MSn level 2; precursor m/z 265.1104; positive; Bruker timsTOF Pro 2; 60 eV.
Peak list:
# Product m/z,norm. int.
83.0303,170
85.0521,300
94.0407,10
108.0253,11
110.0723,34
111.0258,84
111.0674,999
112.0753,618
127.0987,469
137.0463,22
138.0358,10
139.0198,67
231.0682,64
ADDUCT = [M+H]+
FORMULA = C12H13FN4O2
SMILES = CC(C)c1nnc(NC(=O)c2cc(F)ccc2O)[nH]1
